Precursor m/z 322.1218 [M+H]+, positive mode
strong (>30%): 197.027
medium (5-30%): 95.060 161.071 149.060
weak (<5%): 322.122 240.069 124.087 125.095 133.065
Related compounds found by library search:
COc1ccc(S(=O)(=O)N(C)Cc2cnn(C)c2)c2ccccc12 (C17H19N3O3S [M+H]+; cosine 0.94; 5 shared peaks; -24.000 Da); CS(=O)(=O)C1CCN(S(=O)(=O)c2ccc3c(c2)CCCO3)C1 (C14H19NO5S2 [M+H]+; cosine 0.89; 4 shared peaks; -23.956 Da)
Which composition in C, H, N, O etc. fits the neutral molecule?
C15H19N3O3S
Inferred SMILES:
Cn1cc(CN(C)S(=O)(=O)c2ccc3c(c2)CC(C)O3)cn1
MS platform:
Orbitrap ID-X
Collision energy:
30% (normalized)
